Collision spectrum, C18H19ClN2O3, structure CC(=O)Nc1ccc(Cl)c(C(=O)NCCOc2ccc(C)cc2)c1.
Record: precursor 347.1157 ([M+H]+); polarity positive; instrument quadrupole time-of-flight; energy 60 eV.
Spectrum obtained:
72.9837,6
90.0341,36 (C6H4N+)
99.0001,70
104.0495,7 (C7H6N+)
105.0578,5 (C7H7N+)
126.0110,100 (C6H5ClN+)
126.9951,19
140.0267,11 (C7H7ClN+)
154.0060,18 (C7H5ClNO+)
154.9894,7
168.0216,42 (C8H7ClNO+)
196.0164,22 (C9H7ClNO2+)
CCS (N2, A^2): 185.8
